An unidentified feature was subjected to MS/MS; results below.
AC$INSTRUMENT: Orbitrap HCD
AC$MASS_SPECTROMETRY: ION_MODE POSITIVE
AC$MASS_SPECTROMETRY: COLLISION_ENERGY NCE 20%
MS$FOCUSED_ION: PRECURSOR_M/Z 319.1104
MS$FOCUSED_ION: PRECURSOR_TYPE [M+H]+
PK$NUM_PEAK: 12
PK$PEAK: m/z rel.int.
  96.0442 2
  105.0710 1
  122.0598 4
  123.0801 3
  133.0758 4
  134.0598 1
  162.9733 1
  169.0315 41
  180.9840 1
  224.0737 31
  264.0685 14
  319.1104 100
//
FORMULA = C16H18N2O3S
RDBE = 9
SMILES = Cc1ccc(S(=O)(=O)N2CC(Oc3cccnc3)C2)cc1C
